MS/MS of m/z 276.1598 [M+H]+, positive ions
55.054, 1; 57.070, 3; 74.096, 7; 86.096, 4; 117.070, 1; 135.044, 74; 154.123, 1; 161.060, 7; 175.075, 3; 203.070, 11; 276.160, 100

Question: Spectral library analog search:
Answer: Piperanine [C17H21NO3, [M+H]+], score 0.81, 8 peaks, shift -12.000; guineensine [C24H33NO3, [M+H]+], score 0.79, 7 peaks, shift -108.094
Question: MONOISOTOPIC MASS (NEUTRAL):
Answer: 275.1521
Question: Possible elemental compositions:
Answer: C9H21N7OS (-1.1 ppm), C16H21NO3 (+1.4 ppm), C13H22FNO4 (-2.8 ppm), C11H22ClN5O (+4.5 ppm); 5 CHNOPSFCl formulas within 5 ppm
Question: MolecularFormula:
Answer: C16H21NO3
Question: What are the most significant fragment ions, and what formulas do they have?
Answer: 203.070 C12H11O3+, 135.044 C8H7O2+, 74.096 C4H12N+
Question: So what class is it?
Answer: Benzodioxoles
Question: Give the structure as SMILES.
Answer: CC(C)CNC(=O)C=CCCc1ccc2c(c1)OCO2
Question: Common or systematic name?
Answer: 4,5-Dihydropiperlonguminine
Question: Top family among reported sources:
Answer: Piperaceae
Question: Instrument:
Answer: Orbitrap ID-X
Question: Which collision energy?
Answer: NCE 20%
